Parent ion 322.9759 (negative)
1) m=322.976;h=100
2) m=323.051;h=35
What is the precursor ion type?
[M+Cl]-
Formula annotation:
C11H10Cl2N2O3
Instrument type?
Orbitrap ID-X
Which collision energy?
NCE 15/20/60 merged
